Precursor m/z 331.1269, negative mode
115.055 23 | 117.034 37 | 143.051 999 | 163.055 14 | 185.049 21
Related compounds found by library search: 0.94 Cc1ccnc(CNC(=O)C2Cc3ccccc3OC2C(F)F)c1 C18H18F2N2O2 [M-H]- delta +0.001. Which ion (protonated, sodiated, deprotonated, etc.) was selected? [M-H]-. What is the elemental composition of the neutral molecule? C18H18F2N2O2. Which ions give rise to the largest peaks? 143.051 C10H7O-; 117.034 C8H5O-. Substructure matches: amide; benzene ring; pyridine. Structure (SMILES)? CC(NC(=O)C1Cc2ccccc2OC1C(F)F)c1cccnc1. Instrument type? Bruker timsTOF Pro 2. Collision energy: 40 eV. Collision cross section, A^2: 177.1.
